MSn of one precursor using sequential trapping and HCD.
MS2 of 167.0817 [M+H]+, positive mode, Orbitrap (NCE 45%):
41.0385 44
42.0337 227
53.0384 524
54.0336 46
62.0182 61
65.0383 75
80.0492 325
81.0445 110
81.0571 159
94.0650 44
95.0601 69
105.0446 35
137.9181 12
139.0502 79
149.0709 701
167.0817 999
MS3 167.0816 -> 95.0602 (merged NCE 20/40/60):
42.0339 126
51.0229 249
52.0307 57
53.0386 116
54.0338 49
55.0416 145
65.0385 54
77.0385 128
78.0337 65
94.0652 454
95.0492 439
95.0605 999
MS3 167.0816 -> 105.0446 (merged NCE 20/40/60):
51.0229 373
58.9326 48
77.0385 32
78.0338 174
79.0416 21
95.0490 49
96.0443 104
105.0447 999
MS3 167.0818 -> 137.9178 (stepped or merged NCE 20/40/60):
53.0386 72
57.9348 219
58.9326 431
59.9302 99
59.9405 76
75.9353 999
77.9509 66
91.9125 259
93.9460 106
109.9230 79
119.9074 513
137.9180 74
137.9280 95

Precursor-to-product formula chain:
C8H11N2O2+ -(C3H4O2)-> C5H7N2+
C8H11N2O2+ -(C2H6O2)-> C6H5N2+
1. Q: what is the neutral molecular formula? C8H10N2O2
2. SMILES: c1(C2CC2)cc(C(=O)O)nn1C
